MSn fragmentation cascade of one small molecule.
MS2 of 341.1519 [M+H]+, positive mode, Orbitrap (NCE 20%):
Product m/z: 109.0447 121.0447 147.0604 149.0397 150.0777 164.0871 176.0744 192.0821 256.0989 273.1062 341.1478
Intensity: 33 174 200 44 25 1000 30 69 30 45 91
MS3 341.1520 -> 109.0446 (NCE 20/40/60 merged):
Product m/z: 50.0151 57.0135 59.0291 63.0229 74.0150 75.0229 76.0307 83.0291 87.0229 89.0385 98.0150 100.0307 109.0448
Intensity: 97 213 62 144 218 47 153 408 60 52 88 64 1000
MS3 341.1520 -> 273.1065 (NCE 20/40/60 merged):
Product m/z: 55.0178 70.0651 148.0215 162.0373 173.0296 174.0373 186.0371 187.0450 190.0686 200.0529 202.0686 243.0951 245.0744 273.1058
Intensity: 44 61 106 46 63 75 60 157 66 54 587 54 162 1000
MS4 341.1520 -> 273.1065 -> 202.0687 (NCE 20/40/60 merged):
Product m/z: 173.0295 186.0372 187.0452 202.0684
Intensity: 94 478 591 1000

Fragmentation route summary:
C17H18FN6O+ -(C10H12N6O)-> C7H6F+
formula: C17H17FN6O
smiles: Cn1cc(-c2cn(C(C(=O)NC3CC3)c3ccc(F)cc3)nn2)cn1
